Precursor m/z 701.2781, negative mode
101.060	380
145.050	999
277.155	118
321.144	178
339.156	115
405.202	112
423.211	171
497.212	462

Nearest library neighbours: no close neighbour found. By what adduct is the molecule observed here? [M+HCOO]-. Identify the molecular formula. C30H44N2O14. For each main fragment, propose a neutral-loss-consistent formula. 497.212 C23H33N2O10-; 405.202 C21H29N2O6-; 339.156 C16H23N2O6-; 321.144 C16H21N2O5-; 277.155 C15H21N2O3-; 145.050 C6H9O4-; 101.060 C5H9O2-. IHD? 10. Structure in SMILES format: O(COC(=O)C1CCCN1C(=O)CCCCC(=O)N1CCCC1C(=O)OCOC(=O)OC1CCOCC1)C(=O)OC1CCOCC1. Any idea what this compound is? amyloid P-IN-1. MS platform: Orbitrap ID-X. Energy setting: NCE 20%.
